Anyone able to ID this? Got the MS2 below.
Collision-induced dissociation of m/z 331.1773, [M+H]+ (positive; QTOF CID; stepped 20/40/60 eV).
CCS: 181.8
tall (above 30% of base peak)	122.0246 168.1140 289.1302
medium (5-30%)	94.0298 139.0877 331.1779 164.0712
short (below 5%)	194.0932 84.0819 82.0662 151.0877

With [M+H]+ as the ion type, we get M = 331.1773 - 1.0073 = 330.1700.
Accurate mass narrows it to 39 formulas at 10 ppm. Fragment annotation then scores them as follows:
C10H22N10OS +0.4 ppm, 100%
C15H27N2O4P -2.5 ppm, 100%
C17H22N4O3 +2.5 ppm, 100%
C12H23ClN8O +5.1 ppm, 100%
C11H23N8O2P +5.6 ppm, 100%
Tie-break: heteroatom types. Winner C17H22N4O3 (+2.5 ppm, RDBE 9); runner-up C10H22N10OS needs more element kinds.
Assign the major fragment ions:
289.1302 C14H17N4O3+, loss of propene (C3H6)
168.1140 C8H14N3O+, loss of C9H9NO2
139.0877 C7H11N2O+, loss of C10H12N2O2
122.0246 C6H4NO2+, loss of C11H19N3O
94.0298 C5H4NO+, loss of C12H19N3O2
Result: 5-[3-(3-methyl-1,2,4-oxadiazol-5-yl)piperidine-1-carbonyl]-2-(propan-2-yloxy)pyridine | C17H22N4O3 | Cc1noc(C2CCCN(C(=O)c3ccc(OC(C)C)nc3)C2)n1
